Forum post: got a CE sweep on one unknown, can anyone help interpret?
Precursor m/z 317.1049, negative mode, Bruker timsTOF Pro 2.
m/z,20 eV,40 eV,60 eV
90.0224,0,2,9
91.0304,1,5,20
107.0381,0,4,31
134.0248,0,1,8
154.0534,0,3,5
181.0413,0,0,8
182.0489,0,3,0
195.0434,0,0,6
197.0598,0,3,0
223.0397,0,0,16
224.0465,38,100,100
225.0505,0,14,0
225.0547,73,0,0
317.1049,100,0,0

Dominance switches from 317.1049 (C18H13N4O2-) to 224.0465 (C12H6N3O2-) across the collision energy range.
Precursor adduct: [M-H]-. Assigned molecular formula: C18H14N4O2. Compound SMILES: N#Cc1c[nH]c(C(=O)Nc2cccc(OCc3ccncc3)c2)c1. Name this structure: 4-cyano-N-{3-[(pyridin-4-yl)methoxy]phenyl}-1H-pyrrole-2-carboxamide.
